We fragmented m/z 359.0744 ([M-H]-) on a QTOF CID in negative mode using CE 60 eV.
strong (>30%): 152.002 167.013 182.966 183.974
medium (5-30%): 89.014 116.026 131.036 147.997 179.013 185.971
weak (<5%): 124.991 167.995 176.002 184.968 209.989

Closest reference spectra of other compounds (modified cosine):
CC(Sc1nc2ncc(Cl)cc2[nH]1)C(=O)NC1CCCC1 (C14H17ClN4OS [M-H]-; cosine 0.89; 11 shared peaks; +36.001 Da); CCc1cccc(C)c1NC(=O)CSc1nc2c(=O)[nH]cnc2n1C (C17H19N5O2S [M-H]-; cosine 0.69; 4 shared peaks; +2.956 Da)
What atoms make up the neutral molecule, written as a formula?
C17H17ClN4OS
What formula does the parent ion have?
C17H16ClN4OS-
What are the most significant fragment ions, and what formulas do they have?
183.974 C6H3ClN3S-, 152.002 C6H3ClN3-, 116.026 C6H2N3-
What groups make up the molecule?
amide; thioether; benzene ring; pyridine; imidazole; aryl chloride
Tentative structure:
CC(Sc1nc2cc(Cl)cnc2[nH]1)C(=O)NCCc1ccccc1
